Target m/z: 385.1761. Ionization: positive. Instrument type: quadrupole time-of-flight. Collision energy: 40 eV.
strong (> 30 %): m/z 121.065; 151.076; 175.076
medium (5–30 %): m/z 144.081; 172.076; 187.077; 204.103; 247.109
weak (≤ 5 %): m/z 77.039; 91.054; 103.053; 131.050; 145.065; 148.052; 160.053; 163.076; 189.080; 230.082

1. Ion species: [M+H]+
2. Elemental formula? C21H24N2O5
3. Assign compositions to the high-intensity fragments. 175.076 C11H11O2+, 151.076 C9H11O2+, 121.065 C8H9O+
4. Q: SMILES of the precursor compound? COc1ccc(CN2C(=O)NC3CC2(C)Oc2c(OC)cccc23)c(OC)c1
